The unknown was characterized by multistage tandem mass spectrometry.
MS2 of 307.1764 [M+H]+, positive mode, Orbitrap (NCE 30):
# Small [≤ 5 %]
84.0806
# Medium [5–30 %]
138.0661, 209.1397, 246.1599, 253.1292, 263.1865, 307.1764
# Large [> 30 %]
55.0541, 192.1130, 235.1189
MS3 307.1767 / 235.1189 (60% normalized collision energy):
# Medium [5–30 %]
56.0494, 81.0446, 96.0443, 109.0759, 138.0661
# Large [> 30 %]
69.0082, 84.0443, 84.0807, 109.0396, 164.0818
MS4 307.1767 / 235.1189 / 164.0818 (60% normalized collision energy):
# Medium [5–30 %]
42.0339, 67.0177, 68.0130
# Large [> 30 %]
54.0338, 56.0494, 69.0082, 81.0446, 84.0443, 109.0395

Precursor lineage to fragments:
C15H23N4O3+, minus C4H8O gives C11H15N4O2+, minus C3H5NO gives C8H10N3O+
Formula: C15H22N4O3
Smiles: Cc1cc(=O)[nH]c(N2CCCC(NC(=O)OCC3CC3)C2)n1
